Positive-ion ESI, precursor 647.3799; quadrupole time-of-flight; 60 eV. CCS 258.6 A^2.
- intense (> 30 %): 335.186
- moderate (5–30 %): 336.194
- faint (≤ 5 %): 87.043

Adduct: [2M+Na]+
Neutral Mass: 312.1950
Formula: C18H24N4O
